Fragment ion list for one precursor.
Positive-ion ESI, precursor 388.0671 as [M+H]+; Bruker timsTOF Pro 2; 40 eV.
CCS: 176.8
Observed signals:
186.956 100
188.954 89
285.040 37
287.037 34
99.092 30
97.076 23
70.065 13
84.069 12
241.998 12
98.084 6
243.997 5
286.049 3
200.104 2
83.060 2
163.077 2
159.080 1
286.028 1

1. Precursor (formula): C15H20BrFN3O3+
2. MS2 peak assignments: 285.040 C12H15BrFN2+, 241.998 C10H10BrFN+, 186.956 C7H5BrF+, 99.092 C5H11N2+, 98.084 C5H10N2+, 97.076 C5H9N2+, 84.069 C4H8N2+, 70.065 C4H8N+
3. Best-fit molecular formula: C15H19BrFN3O3
4. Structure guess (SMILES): O=C(O)CNC(=O)CN1CCN(Cc2ccc(Br)cc2F)CC1
